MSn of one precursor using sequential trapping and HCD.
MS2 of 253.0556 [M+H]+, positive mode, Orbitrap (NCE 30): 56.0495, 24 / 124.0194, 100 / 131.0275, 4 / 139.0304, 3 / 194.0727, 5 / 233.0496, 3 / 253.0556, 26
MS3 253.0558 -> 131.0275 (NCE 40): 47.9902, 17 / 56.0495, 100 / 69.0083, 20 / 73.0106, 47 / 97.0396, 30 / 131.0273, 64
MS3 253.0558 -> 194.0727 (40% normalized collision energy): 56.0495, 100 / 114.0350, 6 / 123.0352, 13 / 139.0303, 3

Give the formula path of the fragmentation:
C10H10FN4OS+ -(CHNS)-> C9H9FN3O+
FORMULA: C10H9FN4OS
SMILES: CCc1nnc(NC(=O)c2ccc(F)nc2)s1
NAME: N-(5-Ethyl-1,3,4-thiadiazol-2-yl)-6-fluoropyridine-3-carboxamide
